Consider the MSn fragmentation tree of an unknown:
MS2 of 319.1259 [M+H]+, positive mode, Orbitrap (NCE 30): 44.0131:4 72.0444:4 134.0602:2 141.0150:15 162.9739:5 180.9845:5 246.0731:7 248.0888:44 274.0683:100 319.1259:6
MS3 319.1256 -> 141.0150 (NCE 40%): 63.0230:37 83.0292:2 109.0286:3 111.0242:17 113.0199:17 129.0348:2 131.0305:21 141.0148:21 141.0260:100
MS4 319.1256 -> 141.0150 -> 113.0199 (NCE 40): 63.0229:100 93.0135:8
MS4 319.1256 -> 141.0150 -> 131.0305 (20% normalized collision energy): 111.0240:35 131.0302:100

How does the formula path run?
C17H17F2N2O2+ -(C10H14N2O)-> C7H3F2O+ -(CO)-> C6H3F2+
formula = C17H16F2N2O2
smiles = c1cc(F)c(F)c(C(=O)Nc2cc(C(=O)NCC)ccc2C)c1
